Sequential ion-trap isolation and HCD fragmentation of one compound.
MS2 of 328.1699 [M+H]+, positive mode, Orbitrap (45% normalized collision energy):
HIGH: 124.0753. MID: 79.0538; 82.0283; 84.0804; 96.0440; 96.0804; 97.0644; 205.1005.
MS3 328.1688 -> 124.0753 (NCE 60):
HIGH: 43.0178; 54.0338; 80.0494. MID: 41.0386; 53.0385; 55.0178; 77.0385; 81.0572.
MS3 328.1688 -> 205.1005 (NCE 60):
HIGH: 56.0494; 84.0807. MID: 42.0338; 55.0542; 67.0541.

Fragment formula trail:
C15H26N3O3S+ -(C8H16N2O2S)-> C7H10NO+
C15H26N3O3S+ -(C7H9NO)-> C8H17N2O2S+
{"formula": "C15H25N3O3S", "smiles": "CC(C)c1ocnc1CN1CCCC(NS(=O)(=O)C2CC2)C1", "name": "N-(1-{[5-(propan-2-yl)-1,3-oxazol-4-yl]methyl}piperidin-3-yl)cyclopropanesulfonamide"}
